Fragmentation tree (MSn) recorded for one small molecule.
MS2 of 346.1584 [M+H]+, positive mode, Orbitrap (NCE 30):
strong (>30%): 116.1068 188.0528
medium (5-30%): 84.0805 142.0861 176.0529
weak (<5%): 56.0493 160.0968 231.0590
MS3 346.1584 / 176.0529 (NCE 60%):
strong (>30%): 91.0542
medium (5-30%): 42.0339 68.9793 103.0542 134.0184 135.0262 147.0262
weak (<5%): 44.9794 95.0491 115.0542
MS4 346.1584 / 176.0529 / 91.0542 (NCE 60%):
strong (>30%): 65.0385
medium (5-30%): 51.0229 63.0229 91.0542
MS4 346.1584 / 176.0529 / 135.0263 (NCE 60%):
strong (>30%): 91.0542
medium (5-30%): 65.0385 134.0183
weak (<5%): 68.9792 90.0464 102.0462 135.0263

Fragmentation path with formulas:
C18H24N3O2S+, minus C8H14N2O2 gives C10H10NS+, minus C3H3NS gives C7H7+
C18H24N3O2S+, minus C8H14N2O2 gives C10H10NS+, minus C2H3N gives C8H7S+
1. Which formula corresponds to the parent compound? C18H23N3O2S
2. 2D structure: COCC1CCN(C(=O)NCc2ccc(-c3csc(C)n3)cc2)C1
